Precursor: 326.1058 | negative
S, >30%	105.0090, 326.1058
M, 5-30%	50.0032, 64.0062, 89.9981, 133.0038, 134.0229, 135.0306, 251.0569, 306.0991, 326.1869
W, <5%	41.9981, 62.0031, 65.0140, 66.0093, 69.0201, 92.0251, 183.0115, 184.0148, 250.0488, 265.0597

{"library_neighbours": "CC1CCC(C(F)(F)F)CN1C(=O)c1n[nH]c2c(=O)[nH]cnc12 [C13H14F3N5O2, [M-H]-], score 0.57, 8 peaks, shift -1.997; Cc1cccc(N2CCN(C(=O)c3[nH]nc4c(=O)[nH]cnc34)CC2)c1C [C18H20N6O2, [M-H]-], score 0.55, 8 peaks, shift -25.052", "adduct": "[M-H]-", "neutral_mass": "327.1132", "candidate_formulas": "C16H14FN5O2 (-0.2 ppm), C13H18ClF4N3 (+1.6 ppm), C18H18ClN3O (-2.3 ppm), C15H18FNO6 (+3.9 ppm); 24 CHNOPSFCl formulas within 5 ppm", "formula": "C16H14FN5O2", "precursor_ion": "C16H13FN5O2-", "fragments": "306.0991 C16H12N5O2-, 135.0306 C5H3N4O-, 134.0229 C5H2N4O-", "neutral_losses": "FH (hydrogen fluoride) to 306.0991", "smiles": "O=C(c1[nH]nc2nc[nH]c(=O)c12)N(Cc1ccccc1F)C1CC1", "instrument": "Orbitrap ID-X", "collision_energy": "NCE 20/45/60 merged"}
